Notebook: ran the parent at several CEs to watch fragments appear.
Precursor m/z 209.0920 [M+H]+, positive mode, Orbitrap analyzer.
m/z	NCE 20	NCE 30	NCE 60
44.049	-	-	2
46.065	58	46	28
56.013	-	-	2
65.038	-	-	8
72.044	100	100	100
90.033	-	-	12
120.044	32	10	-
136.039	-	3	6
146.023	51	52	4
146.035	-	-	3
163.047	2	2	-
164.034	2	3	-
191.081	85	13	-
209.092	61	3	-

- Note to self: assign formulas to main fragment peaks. 191.081 C10H11N2O2+, 146.023 C8H4NO2+, 120.044 C7H6NO+, 90.033 C6H4N+, 72.044 C3H6NO+, 46.065 C2H8N+
- Identify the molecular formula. C10H12N2O3
- What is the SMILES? CN(C)C(=O)Nc1cccc(C(=O)O)c1
